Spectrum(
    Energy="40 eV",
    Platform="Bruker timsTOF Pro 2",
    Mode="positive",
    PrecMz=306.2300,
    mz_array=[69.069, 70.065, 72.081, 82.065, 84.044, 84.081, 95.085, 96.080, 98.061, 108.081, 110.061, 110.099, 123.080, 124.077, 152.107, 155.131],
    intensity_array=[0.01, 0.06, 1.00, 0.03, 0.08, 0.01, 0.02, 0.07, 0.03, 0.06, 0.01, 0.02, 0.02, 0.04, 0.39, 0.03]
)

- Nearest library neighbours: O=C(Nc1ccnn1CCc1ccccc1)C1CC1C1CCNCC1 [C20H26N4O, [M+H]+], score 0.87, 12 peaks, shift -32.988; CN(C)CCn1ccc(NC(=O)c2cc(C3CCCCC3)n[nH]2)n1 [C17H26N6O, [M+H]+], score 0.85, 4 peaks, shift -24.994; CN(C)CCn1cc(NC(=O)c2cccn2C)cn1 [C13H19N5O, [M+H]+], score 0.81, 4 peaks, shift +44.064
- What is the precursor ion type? [M+H]+
- Anyone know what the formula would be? C16H27N5O
- Structure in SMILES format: CN(C)CCn1ccc(NC(=O)C2CC2C2CCNCC2)n1
- Substance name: (1R,2S)-N-{1-[2-(dimethylamino)ethyl]-1H-pyrazol-3-yl}-2-(piperidin-4-yl)cyclopropane-1-carboxamide
